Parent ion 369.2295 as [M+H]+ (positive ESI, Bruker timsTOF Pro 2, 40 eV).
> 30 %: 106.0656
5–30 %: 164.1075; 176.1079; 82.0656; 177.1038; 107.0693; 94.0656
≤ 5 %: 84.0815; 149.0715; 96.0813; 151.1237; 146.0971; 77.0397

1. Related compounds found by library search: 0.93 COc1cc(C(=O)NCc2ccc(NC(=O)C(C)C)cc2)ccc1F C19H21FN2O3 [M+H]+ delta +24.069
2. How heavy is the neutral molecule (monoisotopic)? 368.2212
3. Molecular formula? C21H28N4O2
4. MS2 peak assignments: 176.1079 C11H14NO+; 164.1075 C10H14NO+; 106.0656 C7H8N+
5. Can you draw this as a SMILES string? CC(C)C(=O)Nc1ccc(CNC(=O)N2CCC(n3cccc3)CC2)cc1
